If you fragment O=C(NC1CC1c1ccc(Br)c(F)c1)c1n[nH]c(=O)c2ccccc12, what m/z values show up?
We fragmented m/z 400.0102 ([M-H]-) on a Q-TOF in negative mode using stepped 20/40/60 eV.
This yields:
400.0105 ... 32.5 <C18H12BrFN3O2->
200.0469 ... 100.0 <C10H6N3O2->
199.0388 ... 2.7 <C10H5N3O2->
173.0358 ... 8.4 <C9H5N2O2->
145.0411 ... 76.7 <C8H5N2O->
102.0354 ... 2.8
CCS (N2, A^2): 191.7
